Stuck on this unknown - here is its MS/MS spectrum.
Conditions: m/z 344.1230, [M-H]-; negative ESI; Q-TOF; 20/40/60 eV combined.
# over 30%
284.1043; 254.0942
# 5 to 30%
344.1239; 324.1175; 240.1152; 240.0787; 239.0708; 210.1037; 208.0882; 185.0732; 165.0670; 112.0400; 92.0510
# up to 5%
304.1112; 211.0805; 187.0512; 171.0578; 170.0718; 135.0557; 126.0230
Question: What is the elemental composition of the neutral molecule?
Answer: C15H18F3N3O3
Question: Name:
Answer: N-phenyl-2-{[4-(2,2,2-trifluoroethyl)morpholin-3-yl]formamido}acetamide
Question: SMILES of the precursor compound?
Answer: O=C(CNC(=O)C1COCCN1CC(F)(F)F)Nc1ccccc1
